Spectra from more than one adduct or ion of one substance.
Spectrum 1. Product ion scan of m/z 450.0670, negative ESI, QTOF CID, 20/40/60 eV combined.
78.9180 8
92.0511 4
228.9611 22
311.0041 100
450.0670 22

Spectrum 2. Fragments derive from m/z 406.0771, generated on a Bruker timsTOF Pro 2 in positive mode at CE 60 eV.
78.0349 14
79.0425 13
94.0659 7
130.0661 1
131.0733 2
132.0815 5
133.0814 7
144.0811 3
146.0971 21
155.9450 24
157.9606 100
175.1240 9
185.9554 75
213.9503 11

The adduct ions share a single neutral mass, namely 405.0688 from 450.0670 as [M+HCOO]-, 405.0698 from 406.0771 as [M+H]+.
1. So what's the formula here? C18H20BrN3O3
2. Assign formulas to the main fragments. from the [M+HCOO]- precursor, 311.0041 C12H12BrN2O3-; 228.9611 C7H6BrN2O2-; 92.0511 C6H6N-; 78.9180 Br-
3. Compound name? 5-bromo-1-(2-{4-hydroxy-4-[(pyridin-4-yl)methyl]piperidin-1-yl}-2-oxoethyl)-1,2-dihydropyridin-2-one
4. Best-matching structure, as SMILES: O=C(Cn1cc(Br)ccc1=O)N1CCC(O)(Cc2ccncc2)CC1
